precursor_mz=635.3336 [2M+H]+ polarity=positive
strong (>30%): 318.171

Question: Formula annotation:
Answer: C18H23NO4
Question: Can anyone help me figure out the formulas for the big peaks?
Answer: 318.171 C18H24NO4+
Question: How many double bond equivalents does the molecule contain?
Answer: 8
Question: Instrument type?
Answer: Bruker timsTOF Pro 2
Question: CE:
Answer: 20 eV
Question: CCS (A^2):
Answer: 254.6
